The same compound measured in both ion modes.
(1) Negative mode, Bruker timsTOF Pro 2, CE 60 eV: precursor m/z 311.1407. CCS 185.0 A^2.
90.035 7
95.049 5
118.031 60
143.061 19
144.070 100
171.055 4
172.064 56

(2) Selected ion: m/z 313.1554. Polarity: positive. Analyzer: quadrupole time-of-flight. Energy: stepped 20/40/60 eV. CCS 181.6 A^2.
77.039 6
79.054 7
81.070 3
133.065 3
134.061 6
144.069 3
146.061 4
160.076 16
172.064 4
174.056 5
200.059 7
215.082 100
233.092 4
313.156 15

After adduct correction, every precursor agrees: 312.1480 from 311.1407 as [M-H]-, 312.1481 from 313.1554 as [M+H]+.
- Deduce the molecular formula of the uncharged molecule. C18H20N2O3
- Main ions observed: from the [M-H]- precursor, 172.064 C10H8N2O-; 144.070 C9H8N2-; 143.061 C9H7N2-; 95.049 C6H7O-
- Propose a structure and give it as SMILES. COc1cccc(-c2nc(C(=O)OC3(C4CC4)CC3)c(C)[nH]2)c1
- Compound: [1,1'-bi(cyclopropane)]-1-yl 2-(3-methoxyphenyl)-5-methyl-1H-imidazole-4-carboxylate
